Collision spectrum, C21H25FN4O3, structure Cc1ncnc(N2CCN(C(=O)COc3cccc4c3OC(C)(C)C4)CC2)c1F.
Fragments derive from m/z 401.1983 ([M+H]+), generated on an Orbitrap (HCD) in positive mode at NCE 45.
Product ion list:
     Ion m/z       height   annotation
    135.0440           20      C8H7O2+
    140.0617           66     C6H7FN3+
    153.0696           97
    154.0773          100     C7H9FN3+
    177.0909           24    C11H13O2+
    195.1041           68    C9H12FN4+
    197.1198           48    C9H14FN4+
    253.1011           19
